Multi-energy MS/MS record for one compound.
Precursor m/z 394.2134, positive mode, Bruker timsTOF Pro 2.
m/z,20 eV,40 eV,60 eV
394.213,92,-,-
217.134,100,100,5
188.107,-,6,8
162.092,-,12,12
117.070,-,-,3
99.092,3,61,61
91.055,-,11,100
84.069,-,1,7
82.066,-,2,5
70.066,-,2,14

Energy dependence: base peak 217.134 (C13H17N2O+) at low CE -> 91.055 (C7H7+) at high CE.
adduct	[M+H]+
fragments	217.134 C13H17N2O+, 162.092 C10H12NO+, 99.092 C5H11N2+, 91.055 C7H7+, 70.066 C4H8N+
formula	C23H27N3O3
smiles	O=C(Cc1ccccc1)N1CCN(CCC(=O)N2CCOc3ccccc32)CC1
name	1-(3,4-dihydro-2H-1,4-benzoxazin-4-yl)-3-[4-(2-phenylacetyl)piperazin-1-yl]propan-1-one
